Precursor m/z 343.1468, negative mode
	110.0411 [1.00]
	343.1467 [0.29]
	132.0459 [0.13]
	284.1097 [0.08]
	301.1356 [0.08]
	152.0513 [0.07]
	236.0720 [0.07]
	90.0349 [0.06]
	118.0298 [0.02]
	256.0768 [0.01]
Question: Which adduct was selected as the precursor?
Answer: [M-H]-
Question: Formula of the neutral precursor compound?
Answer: C19H21FN2O3
Question: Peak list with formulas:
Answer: 301.1356 C17H18FN2O2-, 284.1097 C17H15FNO2-, 236.0720 C15H10NO2-, 152.0513 C8H7FNO-, 132.0459 C8H6NO-, 110.0411 C6H5FN-, 90.0349 C6H4N-
Question: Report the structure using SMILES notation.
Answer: CCOc1ccccc1C(CC(=O)Nc1ccccc1F)NC(C)=O
Question: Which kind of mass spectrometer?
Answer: Bruker timsTOF Pro 2
Question: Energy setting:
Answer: 20/40/60 eV combined
Question: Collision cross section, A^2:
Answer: 183.1
